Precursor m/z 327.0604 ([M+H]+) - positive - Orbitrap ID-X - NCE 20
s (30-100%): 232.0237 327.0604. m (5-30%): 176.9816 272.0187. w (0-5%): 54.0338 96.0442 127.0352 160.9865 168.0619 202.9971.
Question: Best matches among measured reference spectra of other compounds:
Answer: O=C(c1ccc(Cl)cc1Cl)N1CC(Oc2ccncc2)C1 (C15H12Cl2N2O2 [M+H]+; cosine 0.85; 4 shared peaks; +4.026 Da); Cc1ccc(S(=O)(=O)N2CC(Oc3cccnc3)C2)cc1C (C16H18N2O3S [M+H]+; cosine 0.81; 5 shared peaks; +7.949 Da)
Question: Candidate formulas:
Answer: C17H8F6 (+0.3 ppm), C11H17Cl2FN4S (-1.2 ppm), C14H12F2N2O3S (-1.7 ppm), C16H16ClFO2S (-3.8 ppm); 48 CHNOPSFCl formulas within 5 ppm
Question: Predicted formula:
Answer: C14H12F2N2O3S
Question: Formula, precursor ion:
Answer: C14H13F2N2O3S+
Question: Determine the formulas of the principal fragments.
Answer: 232.0237 C9H8F2NO2S+, 176.9816 C6H3F2O2S+, 160.9865 C6H3F2OS+, 54.0338 C3H4N+
Question: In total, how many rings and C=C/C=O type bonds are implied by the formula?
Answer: 9
Question: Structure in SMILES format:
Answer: O=S(=O)(c1cc(F)cc(F)c1)N1CC(Oc2ccncc2)C1
